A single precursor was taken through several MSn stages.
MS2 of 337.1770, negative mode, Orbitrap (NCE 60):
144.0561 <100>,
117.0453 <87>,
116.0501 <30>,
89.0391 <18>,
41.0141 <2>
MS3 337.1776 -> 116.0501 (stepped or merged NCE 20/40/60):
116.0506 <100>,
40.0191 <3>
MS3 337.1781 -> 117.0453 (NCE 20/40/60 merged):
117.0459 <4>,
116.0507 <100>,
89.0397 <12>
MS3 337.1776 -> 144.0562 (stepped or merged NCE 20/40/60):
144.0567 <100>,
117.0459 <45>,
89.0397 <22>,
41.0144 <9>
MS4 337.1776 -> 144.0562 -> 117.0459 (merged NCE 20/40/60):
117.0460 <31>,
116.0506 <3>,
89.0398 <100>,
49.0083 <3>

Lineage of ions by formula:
C18H21N6O- -(C11H16N4O)-> C7H5N2-
C18H21N6O- -(C10H15N3O)-> C8H6N3- -(CHN)-> C7H5N2-
{"adduct": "[M-H]-", "formula": "C18H22N6O", "smiles": "CC(C)c1cc(C(=O)NCCn2cc(-c3ccccc3)nn2)n(C)n1"}
